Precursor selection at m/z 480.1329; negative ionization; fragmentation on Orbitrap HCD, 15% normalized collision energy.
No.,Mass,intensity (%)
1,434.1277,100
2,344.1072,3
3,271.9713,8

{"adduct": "[M+HCOO]-", "formula": "C24H22ClN3O3", "precursor_ion": "C25H23ClN3O5-", "fragments": "434.1277 C24H21ClN3O3-", "smiles": "c1(C(=O)NCCNC(=O)c2ccc(NC(=O)c3ccc(C)cc3)cc2)ccccc1Cl"}
